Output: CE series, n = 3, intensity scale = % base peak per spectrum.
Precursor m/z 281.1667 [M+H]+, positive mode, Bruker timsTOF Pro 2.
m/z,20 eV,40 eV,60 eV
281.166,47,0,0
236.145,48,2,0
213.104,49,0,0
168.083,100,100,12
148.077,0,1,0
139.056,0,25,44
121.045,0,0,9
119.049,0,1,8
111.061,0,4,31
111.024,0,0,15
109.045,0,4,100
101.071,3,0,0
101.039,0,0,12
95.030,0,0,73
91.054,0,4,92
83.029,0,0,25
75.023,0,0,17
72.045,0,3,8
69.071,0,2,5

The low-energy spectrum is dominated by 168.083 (C9H11FNO+), the high-energy spectrum by 109.045 (C7H6F+).
fragments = 236.145 C14H19FNO+, 213.104 C10H14FN2O2+, 168.083 C9H11FNO+, 139.056 C8H8FO+, 111.061 C7H8F+, 111.024 C6H4FO+, 109.045 C7H6F+, 101.039 C8H5+
formula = C15H21FN2O2
smiles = NC(=O)CN(CCOc1ccccc1F)C1CCCC1
